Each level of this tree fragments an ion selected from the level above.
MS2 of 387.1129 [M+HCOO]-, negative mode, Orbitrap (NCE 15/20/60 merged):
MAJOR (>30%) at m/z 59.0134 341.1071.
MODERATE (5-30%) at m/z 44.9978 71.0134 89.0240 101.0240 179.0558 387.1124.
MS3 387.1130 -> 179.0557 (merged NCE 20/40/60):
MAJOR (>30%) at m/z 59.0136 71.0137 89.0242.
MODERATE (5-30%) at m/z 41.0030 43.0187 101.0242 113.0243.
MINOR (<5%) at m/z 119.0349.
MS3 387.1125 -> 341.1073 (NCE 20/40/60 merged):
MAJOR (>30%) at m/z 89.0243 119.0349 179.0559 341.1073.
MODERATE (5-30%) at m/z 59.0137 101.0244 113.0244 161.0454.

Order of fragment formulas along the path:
C13H23O13- -(C7H12O7)-> C6H11O6-
C13H23O13- -(CH2O2)-> C12H21O11-
1. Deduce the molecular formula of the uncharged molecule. C12H22O11
2. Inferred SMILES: OCC1OC(OC2OC(CO)C(O)C(O)C2O)C(O)C(O)C1O
3. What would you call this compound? trehalose
